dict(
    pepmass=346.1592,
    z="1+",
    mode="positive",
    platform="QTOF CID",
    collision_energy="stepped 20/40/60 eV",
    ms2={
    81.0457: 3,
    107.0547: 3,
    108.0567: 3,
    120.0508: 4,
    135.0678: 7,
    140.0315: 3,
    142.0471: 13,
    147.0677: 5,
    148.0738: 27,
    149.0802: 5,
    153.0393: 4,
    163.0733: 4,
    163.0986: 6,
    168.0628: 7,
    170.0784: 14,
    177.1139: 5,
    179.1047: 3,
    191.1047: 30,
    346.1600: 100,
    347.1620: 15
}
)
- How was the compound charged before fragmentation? [M+H]+
- Monoisotopic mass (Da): 345.1514
- Which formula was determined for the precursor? C16H18F2N7+
- Note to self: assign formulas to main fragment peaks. 191.1047 C8H11N6+, 170.0784 C9H10F2N+, 168.0628 C9H8F2N+, 153.0393 C8H5F2N+, 142.0471 C7H6F2N+
- Write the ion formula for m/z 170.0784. C9H10F2N+
- Identify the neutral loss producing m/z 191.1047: C8H7F2N
- Neutral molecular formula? C16H17F2N7
- Double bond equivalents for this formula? 11
- Detected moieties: aniline nitrogen, benzene ring, pyrimidine, aryl fluoride
- Predicted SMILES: Cn1nnc2c(N3CCCN(c4ccc(F)c(F)c4)CC3)ncnc21
